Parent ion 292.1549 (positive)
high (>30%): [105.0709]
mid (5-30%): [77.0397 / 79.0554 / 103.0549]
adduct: [M+H]+
candidate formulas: C16H21NO4 (+1.9 ppm), C13H22FNO5 (-2.0 ppm), C14H26FNS2 (-5.0 ppm), C11H21F4NO3 (+6.4 ppm); 17 CHNOPSFCl formulas within 10 ppm
formula: C16H21NO4
rdbe: 7
groups: carboxylic acid, amide, benzene ring
smiles: Cc1cccc(CC(=O)N(CC(=O)O)C2CCOCC2)c1
instrument: Bruker timsTOF Pro 2
collision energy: 60 eV
ccs: 167.7
